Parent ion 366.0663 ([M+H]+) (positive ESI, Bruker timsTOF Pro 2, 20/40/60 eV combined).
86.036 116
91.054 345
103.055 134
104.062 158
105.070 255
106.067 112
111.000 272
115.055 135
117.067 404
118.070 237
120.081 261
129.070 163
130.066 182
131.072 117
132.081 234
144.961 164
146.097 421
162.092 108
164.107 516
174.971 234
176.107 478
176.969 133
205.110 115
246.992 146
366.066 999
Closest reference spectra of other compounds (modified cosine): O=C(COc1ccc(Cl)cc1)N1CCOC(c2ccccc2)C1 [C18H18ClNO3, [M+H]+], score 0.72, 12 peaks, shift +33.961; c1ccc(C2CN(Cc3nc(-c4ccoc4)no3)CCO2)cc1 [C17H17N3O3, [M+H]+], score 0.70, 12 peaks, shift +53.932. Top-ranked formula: C18H17Cl2NO3. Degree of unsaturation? 10. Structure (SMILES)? c1cccc(C2CN(C(=O)COc3cc(Cl)ccc3Cl)CCO2)c1.
